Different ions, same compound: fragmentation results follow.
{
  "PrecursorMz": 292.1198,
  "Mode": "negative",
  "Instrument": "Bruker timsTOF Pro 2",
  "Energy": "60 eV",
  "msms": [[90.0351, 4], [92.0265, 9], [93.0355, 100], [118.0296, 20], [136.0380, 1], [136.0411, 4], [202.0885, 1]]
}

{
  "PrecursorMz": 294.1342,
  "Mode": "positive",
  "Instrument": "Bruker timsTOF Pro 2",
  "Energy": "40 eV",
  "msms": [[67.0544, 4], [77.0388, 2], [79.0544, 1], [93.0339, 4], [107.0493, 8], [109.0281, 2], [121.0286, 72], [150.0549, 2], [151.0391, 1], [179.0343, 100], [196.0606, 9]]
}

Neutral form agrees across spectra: 293.1271 from 292.1198 as [M-H]-, 293.1269 from 294.1342 as [M+H]+.
Question: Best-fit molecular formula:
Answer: C15H19NO5
Question: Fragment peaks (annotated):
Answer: from the [M-H]- precursor, 136.0411 C7H6NO2-, 118.0296 C7H4NO-, 93.0355 C6H5O-, 92.0265 C6H4O-, 90.0351 C6H4N-
Question: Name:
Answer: rac-2-(4-{[(1R,2R)-2-methoxycyclopentyl]carbamoyl}phenoxy)acetic acid
Question: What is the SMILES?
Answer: COC1CCCC1NC(=O)c1ccc(OCC(=O)O)cc1
